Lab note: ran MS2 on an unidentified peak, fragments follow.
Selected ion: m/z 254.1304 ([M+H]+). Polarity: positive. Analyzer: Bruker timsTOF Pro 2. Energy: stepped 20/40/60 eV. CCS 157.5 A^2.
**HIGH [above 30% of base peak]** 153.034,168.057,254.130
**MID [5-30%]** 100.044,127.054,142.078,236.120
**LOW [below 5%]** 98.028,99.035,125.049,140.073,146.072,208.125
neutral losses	H2O (water) to 236.120
formula	C12H16FN3O2
groups	carboxylic acid; aniline nitrogen; pyrimidine; aryl fluoride
smiles	CCc1ncnc(NC2CCCC2C(=O)O)c1F
